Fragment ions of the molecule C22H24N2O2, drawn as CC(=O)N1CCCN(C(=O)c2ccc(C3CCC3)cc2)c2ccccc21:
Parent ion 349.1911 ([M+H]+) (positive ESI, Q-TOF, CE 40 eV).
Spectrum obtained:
* 103.0550: 0.08 (C8H7+)
* 131.0499: 1.00 (C9H7O+)
* 159.0811: 0.65 (C11H11O+)
CCS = 185.3
